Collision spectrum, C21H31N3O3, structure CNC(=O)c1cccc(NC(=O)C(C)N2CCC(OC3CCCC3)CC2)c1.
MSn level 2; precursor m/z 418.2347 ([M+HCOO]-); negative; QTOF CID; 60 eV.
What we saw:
'81.035','81' = C5H5O-
'83.050','374' = C5H7O-
'85.066','97' = C5H9O-
'92.050','222' = C6H6N-
'118.031','417' = C7H4NO-
'146.060','123'
'149.071','749'
'175.051','458' = C9H7N2O2-
'201.070','33'
'203.084','999' = C11H11N2O2-
'286.155','158'
'286.162','57'
'286.166','46'
'298.149','24' = C18H20NO3-
'372.231','180' = C21H30N3O3-
'372.245','28'
